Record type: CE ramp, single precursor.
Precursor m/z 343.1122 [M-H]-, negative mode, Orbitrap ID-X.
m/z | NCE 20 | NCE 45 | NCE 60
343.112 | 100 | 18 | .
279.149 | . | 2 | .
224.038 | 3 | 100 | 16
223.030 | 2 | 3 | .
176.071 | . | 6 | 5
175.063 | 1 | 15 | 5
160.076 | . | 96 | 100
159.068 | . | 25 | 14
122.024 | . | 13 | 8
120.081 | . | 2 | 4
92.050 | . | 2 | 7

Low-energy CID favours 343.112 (C18H19N2O3S-), whereas high-energy CID favours 160.076 (C10H10NO-).
1. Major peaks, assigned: 224.038 C10H10NO3S-, 160.076 C10H10NO-, 159.068 C10H9NO-
2. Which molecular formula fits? C18H20N2O3S
3. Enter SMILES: Cc1cccc(C)c1NS(=O)(=O)c1ccc(NC(=O)C2CC2)cc1
4. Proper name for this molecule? N-[4-[(2,6-dimethylphenyl)sulfamoyl]phenyl]cyclopropanecarboxamide
